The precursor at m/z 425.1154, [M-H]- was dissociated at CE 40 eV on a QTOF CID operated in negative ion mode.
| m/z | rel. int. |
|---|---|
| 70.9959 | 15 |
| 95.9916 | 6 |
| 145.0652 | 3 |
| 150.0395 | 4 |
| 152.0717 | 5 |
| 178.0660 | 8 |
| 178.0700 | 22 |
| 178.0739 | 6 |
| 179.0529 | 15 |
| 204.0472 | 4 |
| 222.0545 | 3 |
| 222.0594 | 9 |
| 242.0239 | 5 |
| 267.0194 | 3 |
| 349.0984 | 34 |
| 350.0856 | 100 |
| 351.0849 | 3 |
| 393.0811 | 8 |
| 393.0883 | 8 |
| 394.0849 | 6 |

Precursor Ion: C20H20F3N2O3S-
Formula: C20H21F3N2O3S
Smiles: COC(=O)C1(NC(=O)Cc2csc(-c3ccc(C(F)(F)F)cc3)n2)CCCCC1
